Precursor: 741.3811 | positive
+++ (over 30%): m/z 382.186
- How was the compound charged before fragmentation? [2M+Na]+
- Formula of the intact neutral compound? C18H25N5O3
- Precursor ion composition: C36H50N10NaO6+
- MS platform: Bruker timsTOF Pro 2
- Which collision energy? 40 eV
- Collision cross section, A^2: 271.8
